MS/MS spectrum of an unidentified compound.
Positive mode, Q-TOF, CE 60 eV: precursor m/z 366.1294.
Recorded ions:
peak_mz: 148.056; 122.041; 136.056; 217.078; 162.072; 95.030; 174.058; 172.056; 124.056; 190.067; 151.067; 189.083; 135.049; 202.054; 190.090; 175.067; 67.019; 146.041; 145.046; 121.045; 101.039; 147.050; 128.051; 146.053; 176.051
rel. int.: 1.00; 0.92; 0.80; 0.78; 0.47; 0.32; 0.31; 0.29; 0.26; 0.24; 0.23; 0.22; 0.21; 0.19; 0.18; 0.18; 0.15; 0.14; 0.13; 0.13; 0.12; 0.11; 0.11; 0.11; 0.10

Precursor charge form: [M+H]+. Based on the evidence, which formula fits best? C17H20FN3O3S. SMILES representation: Cc1nn(-c2ccc(F)cc2)c(C)c1C(=O)N1CCS(=O)(=O)C(C)C1.
